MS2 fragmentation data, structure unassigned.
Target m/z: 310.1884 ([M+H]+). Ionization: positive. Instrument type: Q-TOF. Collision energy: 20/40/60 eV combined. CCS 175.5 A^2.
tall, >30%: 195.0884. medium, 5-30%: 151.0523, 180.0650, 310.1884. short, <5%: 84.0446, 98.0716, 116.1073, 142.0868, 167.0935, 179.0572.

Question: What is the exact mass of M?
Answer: 309.1801
Question: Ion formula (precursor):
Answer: C14H24N5O3+
Question: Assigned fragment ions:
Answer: 195.0884 C8H11N4O2+; 167.0935 C7H11N4O+; 142.0868 C7H12NO2+; 116.1073 C6H14NO+
Question: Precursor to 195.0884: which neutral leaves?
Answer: C6H13NO
Question: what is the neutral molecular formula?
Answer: C14H23N5O3
Question: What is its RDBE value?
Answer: 6
Question: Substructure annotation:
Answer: methoxy, aniline nitrogen, urea, morpholine, pyrimidine
Question: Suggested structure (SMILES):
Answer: COc1ncnc(N(C)C)c1NC(=O)N1CC(C)OC(C)C1
